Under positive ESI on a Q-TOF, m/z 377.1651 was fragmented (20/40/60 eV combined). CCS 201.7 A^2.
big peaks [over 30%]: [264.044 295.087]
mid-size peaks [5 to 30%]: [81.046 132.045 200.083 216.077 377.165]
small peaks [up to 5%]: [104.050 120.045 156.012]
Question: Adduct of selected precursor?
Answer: [M+H]+
Question: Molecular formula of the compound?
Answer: C18H24N4O3S
Question: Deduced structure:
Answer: CN(C1CCCCC1)S(=O)(=O)c1ccc(NC(=O)Cn2cccn2)cc1
Question: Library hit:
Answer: N-{4-[cyclohexyl(methyl)sulfamoyl]phenyl}-2-(1H-pyrazol-1-yl)acetamide
